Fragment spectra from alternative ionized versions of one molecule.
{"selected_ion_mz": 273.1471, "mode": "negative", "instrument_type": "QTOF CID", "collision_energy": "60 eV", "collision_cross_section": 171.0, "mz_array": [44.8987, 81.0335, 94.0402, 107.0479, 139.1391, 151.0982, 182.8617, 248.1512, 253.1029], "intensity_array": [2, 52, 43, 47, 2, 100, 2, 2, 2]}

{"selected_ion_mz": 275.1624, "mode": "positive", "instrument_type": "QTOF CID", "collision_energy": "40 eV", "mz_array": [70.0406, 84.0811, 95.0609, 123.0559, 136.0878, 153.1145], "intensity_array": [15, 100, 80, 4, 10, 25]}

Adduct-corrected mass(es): 274.1544 from 273.1471 as [M-H]-, 274.1551 from 275.1624 as [M+H]+.
{"formula": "C13H18N6O", "fragments": "from the [M-H]- precursor, 151.0982 C7H11N4-, 94.0402 C4H4N3-, 81.0335 C5H5O-", "smiles": "Cn1cc(CC(=O)N2CCCCC2c2nc[nH]n2)cn1"}
